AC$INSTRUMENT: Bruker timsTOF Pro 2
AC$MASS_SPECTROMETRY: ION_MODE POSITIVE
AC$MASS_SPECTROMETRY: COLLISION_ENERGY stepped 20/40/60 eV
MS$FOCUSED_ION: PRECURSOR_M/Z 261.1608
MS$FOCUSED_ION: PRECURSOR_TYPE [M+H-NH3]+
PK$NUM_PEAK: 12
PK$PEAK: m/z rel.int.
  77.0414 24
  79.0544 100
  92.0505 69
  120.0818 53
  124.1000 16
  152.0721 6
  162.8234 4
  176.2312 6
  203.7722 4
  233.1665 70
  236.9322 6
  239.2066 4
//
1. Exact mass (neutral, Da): 277.1790
2. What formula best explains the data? C15H23N3O2
3. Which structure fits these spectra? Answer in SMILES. CC(C)c1ccc(C(=O)NC(C(N)=O)C(C)(C)C)cn1
4. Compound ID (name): (2S)-3,3-dimethyl-2-{[6-(propan-2-yl)pyridin-3-yl]formamido}butanamide
